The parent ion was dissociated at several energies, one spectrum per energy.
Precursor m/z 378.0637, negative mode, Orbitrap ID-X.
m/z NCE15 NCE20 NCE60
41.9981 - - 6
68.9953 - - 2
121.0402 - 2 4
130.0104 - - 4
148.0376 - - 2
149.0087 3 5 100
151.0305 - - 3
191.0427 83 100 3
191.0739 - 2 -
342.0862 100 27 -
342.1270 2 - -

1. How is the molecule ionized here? [M+Cl]-
2. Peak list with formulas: 342.0862 C15H12F4N3O2-
3. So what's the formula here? C15H13F4N3O2
4. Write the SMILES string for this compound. c1(F)ccc(C)c(NC(=O)C(C)n2nc(C(F)(F)F)ccc2=O)c1
